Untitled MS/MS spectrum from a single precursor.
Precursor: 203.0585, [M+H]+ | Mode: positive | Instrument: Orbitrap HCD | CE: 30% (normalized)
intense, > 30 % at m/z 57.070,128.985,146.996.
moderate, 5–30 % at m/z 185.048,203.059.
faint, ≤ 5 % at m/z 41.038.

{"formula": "C8H11ClN2O2", "smiles": "CCC(C)n1cc(Cl)c(C(=O)O)n1"}
